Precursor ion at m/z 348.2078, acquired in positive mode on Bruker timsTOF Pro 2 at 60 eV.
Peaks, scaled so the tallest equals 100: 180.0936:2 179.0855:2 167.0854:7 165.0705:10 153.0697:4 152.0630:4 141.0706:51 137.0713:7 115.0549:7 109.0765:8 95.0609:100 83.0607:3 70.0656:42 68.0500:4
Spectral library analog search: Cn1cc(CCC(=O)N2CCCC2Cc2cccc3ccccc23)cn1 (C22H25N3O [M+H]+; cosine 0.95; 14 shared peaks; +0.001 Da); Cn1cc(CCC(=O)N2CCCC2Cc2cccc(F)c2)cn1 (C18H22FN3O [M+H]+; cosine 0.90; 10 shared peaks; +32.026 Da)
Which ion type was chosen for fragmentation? [M+H]+
Formulas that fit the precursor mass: C22H25N3O (+2.2 ppm), C14H26F5N3O (+2.6 ppm), C21H30ClNO (-3.1 ppm), C17H31FNO3P (-5.9 ppm), C18H31ClFNO2 (-6.4 ppm); 26 CHNOPSFCl formulas within 10 ppm
What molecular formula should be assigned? C22H25N3O
Identify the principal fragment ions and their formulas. 165.0705 C13H9+, 141.0706 C11H9+, 109.0765 C6H9N2+, 95.0609 C5H7N2+, 70.0656 C4H8N+
Structure, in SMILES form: c1nn(C)cc1CCC(=O)N1CCCC1Cc1ccc2ccccc2c1
